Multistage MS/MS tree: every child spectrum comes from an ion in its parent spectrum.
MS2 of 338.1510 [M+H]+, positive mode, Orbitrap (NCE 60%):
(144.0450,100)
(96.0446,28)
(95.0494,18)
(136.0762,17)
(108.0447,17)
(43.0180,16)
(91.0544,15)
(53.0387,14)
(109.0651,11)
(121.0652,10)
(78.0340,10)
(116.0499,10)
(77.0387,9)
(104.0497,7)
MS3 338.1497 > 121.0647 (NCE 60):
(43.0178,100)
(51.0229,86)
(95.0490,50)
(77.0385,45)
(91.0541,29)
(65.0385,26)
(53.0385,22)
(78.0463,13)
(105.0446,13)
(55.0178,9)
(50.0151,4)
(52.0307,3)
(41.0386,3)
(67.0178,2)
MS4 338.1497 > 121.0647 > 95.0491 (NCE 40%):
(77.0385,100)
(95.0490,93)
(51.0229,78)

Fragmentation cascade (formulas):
C19H20N3O3+ -(C11H11N3O2)-> C8H9O+ -(C2H2)-> C6H7O+
Give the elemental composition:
C19H19N3O3
Annotated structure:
CCC(=NNC(=O)c1c(-c2ccccc2)noc1C)c1ccc(C)o1
